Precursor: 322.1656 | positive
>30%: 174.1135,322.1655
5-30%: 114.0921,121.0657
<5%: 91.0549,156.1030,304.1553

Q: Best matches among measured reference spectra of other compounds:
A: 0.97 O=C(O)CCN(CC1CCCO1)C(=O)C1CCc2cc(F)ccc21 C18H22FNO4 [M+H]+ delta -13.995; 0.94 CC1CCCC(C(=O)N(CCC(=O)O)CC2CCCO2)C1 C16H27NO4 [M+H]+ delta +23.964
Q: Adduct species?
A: [M+H]+
Q: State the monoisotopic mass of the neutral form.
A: 321.1576
Q: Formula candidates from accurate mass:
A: C18H19N5O (-2.0 ppm), C17H23NO5 (+2.2 ppm), C15H25F2NO2S (+2.9 ppm), C16H24N3O2P (-7.1 ppm), C17H24ClN3O (-7.7 ppm); 26 CHNOPSFCl formulas within 10 ppm
Q: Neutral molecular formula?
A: C17H23NO5
Q: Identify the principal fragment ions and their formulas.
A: 304.1553 C17H22NO4+; 174.1135 C8H16NO3+; 121.0657 C8H9O+; 114.0921 C6H12NO+
Q: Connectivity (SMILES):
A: COc1ccccc1CC(=O)N(CCC(=O)O)CC1CCCO1
Q: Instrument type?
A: Bruker timsTOF Pro 2
Q: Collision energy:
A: 20 eV
Q: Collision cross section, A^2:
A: 173.2
